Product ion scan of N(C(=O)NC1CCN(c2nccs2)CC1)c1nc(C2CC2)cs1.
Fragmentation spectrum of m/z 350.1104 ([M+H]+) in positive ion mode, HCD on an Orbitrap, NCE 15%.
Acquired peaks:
above 30% of base peak: 167.028 [C7H7N2OS+] 184.091 [C8H14N3S+] 210.070 [C9H12N3OS+]. 5-30%: 141.048 [C6H9N2S+]. below 5%: 350.110 [C15H20N5OS2+].
